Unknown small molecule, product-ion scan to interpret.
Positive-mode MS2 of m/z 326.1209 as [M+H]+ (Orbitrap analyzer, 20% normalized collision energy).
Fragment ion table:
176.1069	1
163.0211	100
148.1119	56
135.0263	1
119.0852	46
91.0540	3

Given [M+H]+, one obtains M = 326.1209 - 1.0073 = 325.1136 Da.
Of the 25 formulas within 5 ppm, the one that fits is C19H19NO2S (-0.1 ppm, RDBE 11).
Product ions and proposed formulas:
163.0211 C9H7OS+, loss of C10H13NO
148.1119 C10H14N+, loss of C9H6O2S
119.0852 C9H11+, loss of C10H9NO2S
The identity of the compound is CCC(C(=O)NCc1cc(-c2ccoc2)cs1)c1ccccc1, formula C19H19NO2S.
Any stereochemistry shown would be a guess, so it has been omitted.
